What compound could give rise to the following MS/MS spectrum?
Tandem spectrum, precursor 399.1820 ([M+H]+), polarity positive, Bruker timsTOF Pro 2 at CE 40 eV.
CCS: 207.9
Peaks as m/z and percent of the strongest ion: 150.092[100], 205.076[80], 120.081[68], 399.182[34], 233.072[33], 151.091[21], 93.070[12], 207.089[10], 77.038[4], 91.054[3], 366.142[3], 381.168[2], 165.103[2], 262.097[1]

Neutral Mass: 398.1743
Precursor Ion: C24H23N4O2+
Fragments: 233.072 C15H9N2O+; 205.076 C14H9N2+; 150.092 C9H12NO+; 120.081 C8H10N+; 77.038 C6H5+
Diagnostic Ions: 77.038 = phenyl
Formula: C24H22N4O2
Rdbe: 16
Groups: amide, methoxy, benzene ring, pyridine
Smiles: COc1c(C)cnc(CNC(=O)c2cc(-c3ccncc3)nc3ccccc23)c1C
Name: N-[(4-methoxy-3,5-dimethylpyridin-2-yl)methyl]-2-(pyridin-4-yl)quinoline-4-carboxamide
